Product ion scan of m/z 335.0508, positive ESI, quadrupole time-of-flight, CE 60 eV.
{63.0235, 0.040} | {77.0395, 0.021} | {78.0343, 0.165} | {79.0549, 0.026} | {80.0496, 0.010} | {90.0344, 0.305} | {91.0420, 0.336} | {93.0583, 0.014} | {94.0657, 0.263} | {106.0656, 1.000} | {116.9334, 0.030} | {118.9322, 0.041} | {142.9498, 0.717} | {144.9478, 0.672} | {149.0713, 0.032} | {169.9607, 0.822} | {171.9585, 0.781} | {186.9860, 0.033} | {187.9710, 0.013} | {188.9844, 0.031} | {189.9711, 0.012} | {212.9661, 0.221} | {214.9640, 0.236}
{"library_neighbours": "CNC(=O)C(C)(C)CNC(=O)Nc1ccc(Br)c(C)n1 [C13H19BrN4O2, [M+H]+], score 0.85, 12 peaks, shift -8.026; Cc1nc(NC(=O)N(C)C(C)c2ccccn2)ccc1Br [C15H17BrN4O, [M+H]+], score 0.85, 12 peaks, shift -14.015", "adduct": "[M+H]+", "formula": "C14H15BrN4O", "smiles": "Cc1nc(NC(=O)NCCc2ccccn2)ccc1Br", "name": "3-(5-bromo-6-methylpyridin-2-yl)-1-[2-(pyridin-2-yl)ethyl]urea"}
